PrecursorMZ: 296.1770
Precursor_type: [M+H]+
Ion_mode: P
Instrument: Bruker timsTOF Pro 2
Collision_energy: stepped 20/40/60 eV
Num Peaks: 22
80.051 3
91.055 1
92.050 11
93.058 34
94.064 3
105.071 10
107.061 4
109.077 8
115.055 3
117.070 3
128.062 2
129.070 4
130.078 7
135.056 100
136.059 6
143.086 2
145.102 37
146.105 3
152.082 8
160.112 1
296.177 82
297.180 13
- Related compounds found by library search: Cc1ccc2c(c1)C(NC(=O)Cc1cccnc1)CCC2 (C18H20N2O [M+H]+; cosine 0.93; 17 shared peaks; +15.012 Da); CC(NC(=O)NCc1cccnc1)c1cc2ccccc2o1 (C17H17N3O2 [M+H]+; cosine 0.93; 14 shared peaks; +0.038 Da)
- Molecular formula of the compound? C18H21N3O
- Precursor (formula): C18H22N3O+
- Formula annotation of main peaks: 145.102 C11H13+, 135.056 C7H7N2O+, 93.058 C6H7N+
- Write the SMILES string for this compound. Cc1ccc2c(c1)C(NC(=O)NCc1cccnc1)C(C)C2
